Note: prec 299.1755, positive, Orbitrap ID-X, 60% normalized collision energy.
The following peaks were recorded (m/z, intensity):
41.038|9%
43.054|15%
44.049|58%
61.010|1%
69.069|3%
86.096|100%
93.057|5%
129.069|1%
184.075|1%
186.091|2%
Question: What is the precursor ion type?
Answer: [M+H]+
Question: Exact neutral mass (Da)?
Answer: 298.1681
Question: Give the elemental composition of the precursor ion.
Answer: C18H23N2O2+
Question: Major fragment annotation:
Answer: 93.057 C6H7N+; 86.096 C5H12N+; 44.049 C2H6N+; 43.054 C3H7+; 41.038 C3H5+
Question: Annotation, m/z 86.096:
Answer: C5H12N+
Question: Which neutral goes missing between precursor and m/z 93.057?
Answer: C12H16NO2
Question: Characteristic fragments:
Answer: 86.096 = leucine/isoleucine immonium
Question: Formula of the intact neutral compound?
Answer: C18H22N2O2
Question: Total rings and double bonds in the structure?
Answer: 9
Question: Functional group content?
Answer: amide; primary amine; benzene ring
Question: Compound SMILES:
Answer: c1cccc(Oc2ccc(NC(=O)C(N)CC(C)C)cc2)c1
